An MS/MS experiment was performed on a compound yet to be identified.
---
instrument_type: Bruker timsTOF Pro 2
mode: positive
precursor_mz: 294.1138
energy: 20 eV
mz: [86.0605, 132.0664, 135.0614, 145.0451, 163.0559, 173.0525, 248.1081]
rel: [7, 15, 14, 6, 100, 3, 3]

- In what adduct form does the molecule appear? [M+H]+
- Predicted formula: C15H16FNO4
- SMILES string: O=C(O)C1COCCN1C(=O)C1CC1c1ccc(F)cc1
